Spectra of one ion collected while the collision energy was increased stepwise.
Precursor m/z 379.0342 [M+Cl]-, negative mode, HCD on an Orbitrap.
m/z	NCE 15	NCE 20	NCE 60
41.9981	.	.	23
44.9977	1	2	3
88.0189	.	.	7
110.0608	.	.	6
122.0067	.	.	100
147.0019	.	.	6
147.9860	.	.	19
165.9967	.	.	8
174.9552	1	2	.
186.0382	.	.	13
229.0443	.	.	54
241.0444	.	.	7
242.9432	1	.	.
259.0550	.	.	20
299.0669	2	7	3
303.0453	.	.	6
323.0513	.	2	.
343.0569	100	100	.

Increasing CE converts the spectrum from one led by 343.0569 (C14H13F2N2O4S-) to one led by 122.0067 (C6H4NS-).
FORMULA: C14H14F2N2O4S
SMILES: C1(NC(=O)c2cc3sc(C(=O)O)cc3[nH]2)CCOCCC1(F)F
